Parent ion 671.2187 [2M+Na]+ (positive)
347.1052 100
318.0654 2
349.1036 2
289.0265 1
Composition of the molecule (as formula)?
C15H20N2O4S
Instrument:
Bruker timsTOF Pro 2
Collision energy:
20/40/60 eV combined
CCS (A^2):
255.3
